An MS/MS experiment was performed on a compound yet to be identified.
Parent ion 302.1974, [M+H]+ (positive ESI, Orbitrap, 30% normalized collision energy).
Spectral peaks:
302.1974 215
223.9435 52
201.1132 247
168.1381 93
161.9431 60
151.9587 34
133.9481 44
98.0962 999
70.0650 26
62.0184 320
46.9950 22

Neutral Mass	301.1903
Precursor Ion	C16H24N5O+
Fragments	201.1132 C11H13N4+, 168.1381 C10H18NO+, 98.0962 C6H12N+
Formula	C16H23N5O
Rdbe	8
Groups	tertiary amine; aniline nitrogen; piperidine
Smiles	c1cc2c(NC3CCN(CC4CCOC4)CC3)ncnn2c1
